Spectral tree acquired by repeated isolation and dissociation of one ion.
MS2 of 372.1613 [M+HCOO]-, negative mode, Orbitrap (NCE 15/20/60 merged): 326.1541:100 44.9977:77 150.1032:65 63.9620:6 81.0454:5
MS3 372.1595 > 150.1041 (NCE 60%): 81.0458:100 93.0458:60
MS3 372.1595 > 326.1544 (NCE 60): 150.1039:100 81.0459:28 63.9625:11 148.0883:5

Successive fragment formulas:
C16H26N3O5S- -(C8H14O5S)-> C8H12N3-
C16H26N3O5S- -(CH2O2)-> C15H24N3O3S-
Q: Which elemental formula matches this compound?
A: C15H25N3O3S
Q: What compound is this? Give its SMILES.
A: O=S(=O)(CCC1CCCOC1)N1CCCC(c2ccn[nH]2)C1
